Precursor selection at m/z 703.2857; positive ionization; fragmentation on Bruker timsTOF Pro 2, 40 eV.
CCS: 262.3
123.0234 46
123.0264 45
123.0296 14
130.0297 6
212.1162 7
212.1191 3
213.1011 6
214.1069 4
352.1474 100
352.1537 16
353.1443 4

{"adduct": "[2M+H]+", "neutral_mass": "351.1383", "formula": "C20H18FN3O2", "smiles": "N#Cc1cccc(C(=O)N2CCC(NC(=O)c3ccc(F)cc3)CC2)c1"}
